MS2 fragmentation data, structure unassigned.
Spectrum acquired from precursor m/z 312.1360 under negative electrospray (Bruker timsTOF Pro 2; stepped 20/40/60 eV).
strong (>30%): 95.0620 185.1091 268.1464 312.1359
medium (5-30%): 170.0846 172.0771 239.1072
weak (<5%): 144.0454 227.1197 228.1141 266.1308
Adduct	[M-H]-
Neutral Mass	313.1426
Fragments	268.1464 C16H18N3O-, 185.1091 C12H13N2-, 172.0771 C11H10NO-, 95.0620 C5H7N2-
Formula	C17H19N3O3
Rdbe	10
Groups	carboxylic acid; amide; benzene ring; pyrazole
Smiles	Cc1cc(C)n(Cc2ccc(C(=O)NC3(C(=O)O)CC3)cc2)n1
